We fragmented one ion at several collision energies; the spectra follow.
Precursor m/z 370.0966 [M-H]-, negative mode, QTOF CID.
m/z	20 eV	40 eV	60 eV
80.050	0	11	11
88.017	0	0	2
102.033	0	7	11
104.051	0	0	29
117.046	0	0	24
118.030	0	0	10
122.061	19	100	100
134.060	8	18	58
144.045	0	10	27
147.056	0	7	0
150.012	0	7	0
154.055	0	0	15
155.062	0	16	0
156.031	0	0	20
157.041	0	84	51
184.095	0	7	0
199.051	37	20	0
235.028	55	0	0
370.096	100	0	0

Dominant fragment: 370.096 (C19H17ClN3O3-) at low energy, 122.061 (C7H8NO-) at high energy.
- What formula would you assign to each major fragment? 235.028 C11H8ClN2O2-; 199.051 C11H7N2O2-; 155.062 C10H7N2-; 144.045 C9H6NO-; 134.060 C8H8NO-; 122.061 C7H8NO-; 117.046 C7H5N2-; 104.051 C7H6N-
- Formula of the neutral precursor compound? C19H18ClN3O3
- Can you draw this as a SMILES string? Cc1cc(C)c(CNC(=O)c2c(-c3ccccc3Cl)noc2C)c(=O)[nH]1
